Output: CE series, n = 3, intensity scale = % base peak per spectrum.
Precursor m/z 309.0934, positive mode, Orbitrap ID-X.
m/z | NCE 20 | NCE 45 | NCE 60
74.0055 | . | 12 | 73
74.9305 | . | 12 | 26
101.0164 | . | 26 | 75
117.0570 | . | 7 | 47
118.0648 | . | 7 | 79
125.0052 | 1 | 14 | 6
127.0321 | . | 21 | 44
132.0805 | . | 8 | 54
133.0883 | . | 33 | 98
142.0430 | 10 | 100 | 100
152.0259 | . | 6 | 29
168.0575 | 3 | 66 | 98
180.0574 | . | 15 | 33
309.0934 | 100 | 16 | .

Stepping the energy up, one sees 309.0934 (C14H18ClN4S+) lose its lead to 142.0430 (C5H8N3S+).
{"adduct": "[M+H]+", "fragments": "180.0574 C10H11ClN+; 168.0575 C9H11ClN+; 152.0259 C8H7ClN+; 142.0430 C5H8N3S+; 133.0883 C9H11N+; 132.0805 C9H10N+; 127.0321 C5H7N2S+; 118.0648 C8H8N+", "formula": "C14H17ClN4S", "smiles": "Cc1nsc(N2CCN(c3cc(Cl)ccc3C)CC2)n1"}
